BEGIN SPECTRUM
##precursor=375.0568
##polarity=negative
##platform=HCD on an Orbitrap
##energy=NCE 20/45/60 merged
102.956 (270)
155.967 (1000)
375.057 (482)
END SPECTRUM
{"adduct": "[M-H]-", "neutral_mass": "376.0648", "candidate_formulas": "C18H17ClN2O3S (-2.0 ppm), C17H14F2N4S2 (+3.4 ppm), C26H13ClO (-3.8 ppm), C13H19F3O5S2 (+3.9 ppm); 91 CHNOPSFCl formulas within 5 ppm", "formula": "C18H17ClN2O3S", "precursor_ion": "C18H16ClN2O3S-", "rdbe": "11", "groups": "ester; amide; benzene ring; thiophene; aryl chloride", "smiles": "CCOC(=O)c1ccc(NC(=O)c2cc3sc(Cl)cc3n2CC)cc1", "name": "ETHYL 4-{2-CHLORO-4-ETHYL-4H-THIENO[3,2-B]PYRROLE-5-AMIDO}BENZOATE"}
